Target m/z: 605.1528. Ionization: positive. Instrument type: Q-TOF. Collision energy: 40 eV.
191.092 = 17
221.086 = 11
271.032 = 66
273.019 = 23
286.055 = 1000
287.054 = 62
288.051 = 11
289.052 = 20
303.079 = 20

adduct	[2M+H]+
formula	C15H14N2O3S
fragments	286.055 C15H12NO3S+
smiles	CS(=O)c1ccc(C(=O)Nc2ccccc2C(N)=O)cc1
